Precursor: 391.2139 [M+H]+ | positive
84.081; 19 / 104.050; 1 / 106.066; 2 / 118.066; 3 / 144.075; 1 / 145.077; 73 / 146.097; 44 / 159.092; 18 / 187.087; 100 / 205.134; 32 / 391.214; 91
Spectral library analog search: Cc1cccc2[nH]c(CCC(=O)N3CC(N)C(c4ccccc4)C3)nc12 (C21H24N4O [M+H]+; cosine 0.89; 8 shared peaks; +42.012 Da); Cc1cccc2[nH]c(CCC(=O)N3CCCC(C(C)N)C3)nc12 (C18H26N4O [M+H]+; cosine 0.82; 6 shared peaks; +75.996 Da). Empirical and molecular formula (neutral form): C23H26N4O2. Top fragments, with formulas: 205.134 C12H17N2O+, 187.087 C11H11N2O+, 146.097 C10H12N+, 145.077 C9H9N2+, 84.081 C5H10N+. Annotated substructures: amide; lactam; benzene ring; imidazole. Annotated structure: Cc1cccc2[nH]c(CCC(=O)N(C)C3CCCN(c4ccccc4)C3=O)nc12. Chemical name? N-methyl-3-(4-methyl-1H-1,3-benzodiazol-2-yl)-N-(2-oxo-1-phenylpiperidin-3-yl)propanamide. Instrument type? Bruker timsTOF Pro 2. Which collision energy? 20/40/60 eV combined. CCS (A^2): 190.3.
